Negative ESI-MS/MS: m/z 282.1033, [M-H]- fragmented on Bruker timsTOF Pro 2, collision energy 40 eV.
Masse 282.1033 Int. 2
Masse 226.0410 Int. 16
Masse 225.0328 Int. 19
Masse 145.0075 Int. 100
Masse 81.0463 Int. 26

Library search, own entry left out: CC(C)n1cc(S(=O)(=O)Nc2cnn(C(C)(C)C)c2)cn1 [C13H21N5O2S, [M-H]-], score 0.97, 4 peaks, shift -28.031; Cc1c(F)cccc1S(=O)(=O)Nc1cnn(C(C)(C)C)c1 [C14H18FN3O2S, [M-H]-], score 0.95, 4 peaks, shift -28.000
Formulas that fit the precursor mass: C11H17N5O2S (+1.0 ppm), C8H15F2N5O4 (+4.8 ppm), C10H21NO6S (+5.7 ppm), C11H14FN5O3 (+8.9 ppm), C13H15F2N3O2 (-9.4 ppm); 22 CHNOPSFCl formulas within 10 ppm
Molecular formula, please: C11H17N5O2S
List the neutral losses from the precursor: C4H8 (butene) to 226.0410
Identify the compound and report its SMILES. Cn1nccc1S(=O)(=O)Nc1cnn(C(C)(C)C)c1
Compound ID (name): N-(1-tert-butyl-1H-pyrazol-4-yl)-1-methyl-1H-pyrazole-5-sulfonamide
